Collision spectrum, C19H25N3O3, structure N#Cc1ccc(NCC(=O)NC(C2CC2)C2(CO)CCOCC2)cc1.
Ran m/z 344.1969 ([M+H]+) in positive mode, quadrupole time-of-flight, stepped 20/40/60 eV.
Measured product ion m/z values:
above 30% of base peak: 344.1973; 176.0826; 131.0612; 105.0708; 95.0862; 93.0706; 91.0550; 79.0552
Ion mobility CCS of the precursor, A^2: 188.7
